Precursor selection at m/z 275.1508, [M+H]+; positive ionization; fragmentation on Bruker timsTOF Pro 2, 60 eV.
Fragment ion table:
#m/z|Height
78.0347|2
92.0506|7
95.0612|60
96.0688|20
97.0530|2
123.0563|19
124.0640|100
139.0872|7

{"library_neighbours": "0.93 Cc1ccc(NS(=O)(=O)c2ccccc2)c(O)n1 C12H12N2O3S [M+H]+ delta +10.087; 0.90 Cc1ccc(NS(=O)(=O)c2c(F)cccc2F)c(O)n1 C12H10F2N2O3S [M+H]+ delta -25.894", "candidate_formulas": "C14H18N4O2 (+2.0 ppm), C14H26OS2 (+3.7 ppm), C13H23ClN2O2 (-4.7 ppm); 12 CHNOPSFCl formulas within 10 ppm", "formula": "C14H18N4O2", "fragments": "139.0872 C7H11N2O+; 124.0640 C6H8N2O+; 123.0563 C6H7N2O+; 96.0688 C5H8N2+; 95.0612 C5H7N2+", "smiles": "COc1ccc(C)nc1NC(=O)CCc1cnn(C)c1"}
